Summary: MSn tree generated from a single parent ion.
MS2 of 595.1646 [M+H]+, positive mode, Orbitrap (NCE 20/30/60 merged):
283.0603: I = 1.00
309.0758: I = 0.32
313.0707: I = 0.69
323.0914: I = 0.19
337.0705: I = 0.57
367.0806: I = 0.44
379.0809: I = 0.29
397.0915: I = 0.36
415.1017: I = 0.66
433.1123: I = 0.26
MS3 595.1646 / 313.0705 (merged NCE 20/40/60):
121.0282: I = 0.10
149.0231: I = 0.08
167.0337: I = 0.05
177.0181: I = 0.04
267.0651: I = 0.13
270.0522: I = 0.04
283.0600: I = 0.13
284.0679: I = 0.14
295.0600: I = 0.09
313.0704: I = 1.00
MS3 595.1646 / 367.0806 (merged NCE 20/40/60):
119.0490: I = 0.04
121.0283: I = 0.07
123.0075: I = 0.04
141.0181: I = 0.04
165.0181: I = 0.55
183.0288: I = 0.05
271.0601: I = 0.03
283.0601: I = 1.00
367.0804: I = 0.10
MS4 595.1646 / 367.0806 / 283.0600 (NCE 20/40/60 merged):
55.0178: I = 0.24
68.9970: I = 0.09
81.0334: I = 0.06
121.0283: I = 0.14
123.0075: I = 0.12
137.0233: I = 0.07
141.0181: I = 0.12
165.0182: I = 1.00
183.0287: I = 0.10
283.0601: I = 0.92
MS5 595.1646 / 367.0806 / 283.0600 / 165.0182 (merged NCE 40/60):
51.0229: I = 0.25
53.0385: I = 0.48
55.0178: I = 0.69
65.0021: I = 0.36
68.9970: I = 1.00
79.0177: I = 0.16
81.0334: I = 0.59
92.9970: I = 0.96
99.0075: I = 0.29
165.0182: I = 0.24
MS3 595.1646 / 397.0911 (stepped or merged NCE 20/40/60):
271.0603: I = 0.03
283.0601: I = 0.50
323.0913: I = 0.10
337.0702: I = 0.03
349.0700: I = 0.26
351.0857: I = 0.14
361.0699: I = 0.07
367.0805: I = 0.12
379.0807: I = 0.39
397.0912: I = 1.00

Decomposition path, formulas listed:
C27H31O15+, minus C10H18O9 gives C17H13O6+
C27H31O15+, minus C7H16O8 gives C20H15O7+, minus C4H4O2 gives C16H11O5+
C27H31O15+, minus C6H14O7 gives C21H17O8+
formula	C27H30O15
class	Flavonoids
np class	Shikimates and Phenylpropanoids / Flavonoids / Flavones
smiles	O=c1cc(-c2ccc(O)cc2)oc2cc(OC3OC(CO)C(O)C(O)C3O)c(C3OC(CO)C(O)C(O)C3O)c(O)c12
name	Saponarin
